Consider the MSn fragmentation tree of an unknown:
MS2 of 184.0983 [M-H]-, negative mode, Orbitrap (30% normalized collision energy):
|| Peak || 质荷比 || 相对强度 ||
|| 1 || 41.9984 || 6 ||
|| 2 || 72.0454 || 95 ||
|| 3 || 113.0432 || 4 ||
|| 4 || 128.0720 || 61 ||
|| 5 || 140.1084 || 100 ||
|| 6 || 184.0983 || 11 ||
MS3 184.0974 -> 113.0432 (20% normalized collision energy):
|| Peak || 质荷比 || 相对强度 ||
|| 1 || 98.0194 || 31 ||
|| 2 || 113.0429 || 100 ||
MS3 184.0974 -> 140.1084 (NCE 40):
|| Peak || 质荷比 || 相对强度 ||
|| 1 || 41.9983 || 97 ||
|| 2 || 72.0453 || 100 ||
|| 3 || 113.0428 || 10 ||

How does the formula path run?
C9H14NO3- -(CO2)-> C8H14NO-
formula: C9H15NO3
smiles: O=C(O)C1CCCN(C(=O)CC)C1
